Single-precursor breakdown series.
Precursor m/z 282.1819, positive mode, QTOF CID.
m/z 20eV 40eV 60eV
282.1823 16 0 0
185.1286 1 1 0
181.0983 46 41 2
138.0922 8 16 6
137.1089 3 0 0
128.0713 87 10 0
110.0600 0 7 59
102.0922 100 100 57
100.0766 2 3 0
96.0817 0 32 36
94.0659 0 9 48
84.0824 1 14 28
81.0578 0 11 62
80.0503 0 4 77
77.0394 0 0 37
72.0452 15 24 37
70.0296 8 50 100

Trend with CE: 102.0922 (C5H12NO+) dominant early, 70.0296 (C3H4NO+) dominant late.
How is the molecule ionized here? [M+H]+. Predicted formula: C14H23N3O3. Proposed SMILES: Cc1noc(C)c1C(C)CNC(=O)N1CCOCC1C. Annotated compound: N-[2-(3,5-dimethyl-1,2-oxazol-4-yl)propyl]-3-methylmorpholine-4-carboxamide.
